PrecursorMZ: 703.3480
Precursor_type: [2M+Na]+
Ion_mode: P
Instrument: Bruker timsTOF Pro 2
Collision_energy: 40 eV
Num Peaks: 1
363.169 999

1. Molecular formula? C20H24N2O3
2. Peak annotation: 363.169 C20H24N2NaO3+
